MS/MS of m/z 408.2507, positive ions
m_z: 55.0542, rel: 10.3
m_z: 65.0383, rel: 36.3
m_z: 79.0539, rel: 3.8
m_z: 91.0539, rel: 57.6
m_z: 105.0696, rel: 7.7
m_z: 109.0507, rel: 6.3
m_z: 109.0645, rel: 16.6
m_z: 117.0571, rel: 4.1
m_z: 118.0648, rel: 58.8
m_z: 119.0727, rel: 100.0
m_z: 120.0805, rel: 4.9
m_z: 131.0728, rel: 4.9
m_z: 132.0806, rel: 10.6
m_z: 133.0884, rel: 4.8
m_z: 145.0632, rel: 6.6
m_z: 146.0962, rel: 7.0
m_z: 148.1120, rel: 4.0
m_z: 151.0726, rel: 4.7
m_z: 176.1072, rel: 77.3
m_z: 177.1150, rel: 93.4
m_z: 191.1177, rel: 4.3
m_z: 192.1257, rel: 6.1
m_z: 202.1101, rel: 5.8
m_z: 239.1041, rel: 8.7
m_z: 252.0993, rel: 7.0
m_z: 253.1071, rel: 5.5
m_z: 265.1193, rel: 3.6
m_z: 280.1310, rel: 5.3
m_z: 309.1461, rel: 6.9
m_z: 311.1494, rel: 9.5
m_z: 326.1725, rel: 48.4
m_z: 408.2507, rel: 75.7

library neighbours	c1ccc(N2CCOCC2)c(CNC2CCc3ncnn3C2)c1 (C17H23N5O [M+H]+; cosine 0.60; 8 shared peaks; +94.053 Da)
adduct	[M+H]+
candidate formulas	C22H29N7O (+0.2 ppm), C20H38ClNO5 (-1.0 ppm), C21H39ClFNOS (+2.3 ppm), C21H34ClN5O (-4.3 ppm), C11H31F2N9O5 (+4.4 ppm); 24 CHNOPSFCl formulas within 5 ppm
formula	C22H29N7O
precursor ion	C22H30N7O+
fragments	177.1150 C11H15NO+; 176.1072 C11H14NO+; 119.0727 C8H9N+; 118.0648 C8H8N+; 91.0539 C7H7+
class	Oxazinanes / Morpholines
smiles	Cc1cc(N2CCOCC2)ccc1Nc1nc(NC2CCCCC2)c2[nH]cnc2n1
instrument	Orbitrap ID-X, MSn scans merged into one pseudo-MS2
collision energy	stepped or merged NCE 20/40/60
